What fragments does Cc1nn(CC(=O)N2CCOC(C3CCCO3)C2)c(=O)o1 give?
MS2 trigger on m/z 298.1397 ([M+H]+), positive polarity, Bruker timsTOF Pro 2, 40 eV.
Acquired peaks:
dominant (above 30% of base peak): 140.082 125.035 98.061 97.065
intermediate (5-30%): 184.073 170.118 113.035 79.055
